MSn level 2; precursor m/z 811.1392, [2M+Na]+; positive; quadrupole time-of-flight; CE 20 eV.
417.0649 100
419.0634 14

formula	C18H19ClN2O4S
rdbe	10
